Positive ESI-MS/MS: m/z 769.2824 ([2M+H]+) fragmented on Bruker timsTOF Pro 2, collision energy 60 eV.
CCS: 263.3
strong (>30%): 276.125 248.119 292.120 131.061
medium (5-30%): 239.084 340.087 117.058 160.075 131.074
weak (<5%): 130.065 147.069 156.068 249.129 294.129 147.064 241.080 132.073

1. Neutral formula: C18H20N6O2S
2. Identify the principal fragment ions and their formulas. 276.125 C16H14N5+, 239.084 C11H15N2O2S+, 131.074 C9H9N+, 130.065 C9H8N+, 117.058 C8H7N+
3. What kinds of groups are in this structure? aniline nitrogen, sulfonamide, benzene ring
4. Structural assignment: CN(C)S(=O)(=O)c1ccc2c(c1)CCN2Cc1nnnn1-c1ccccc1
